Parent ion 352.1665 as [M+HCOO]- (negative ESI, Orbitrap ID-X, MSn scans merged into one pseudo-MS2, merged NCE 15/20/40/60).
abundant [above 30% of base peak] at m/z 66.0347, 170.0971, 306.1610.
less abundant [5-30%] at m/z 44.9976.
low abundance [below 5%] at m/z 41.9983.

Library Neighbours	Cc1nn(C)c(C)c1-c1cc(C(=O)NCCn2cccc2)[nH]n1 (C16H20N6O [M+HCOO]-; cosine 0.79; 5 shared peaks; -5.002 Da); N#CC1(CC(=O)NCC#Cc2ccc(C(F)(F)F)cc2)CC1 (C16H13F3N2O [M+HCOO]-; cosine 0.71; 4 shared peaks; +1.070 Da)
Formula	C19H21N3O
Neutral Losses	CH2O2 (formic acid from the adduct) to 306.1610
Diagnostic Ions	41.9983 = cyanate
Smiles	C(C)(C)c1cc(C(=O)NCCn2cccc2)c2ccccc2n1
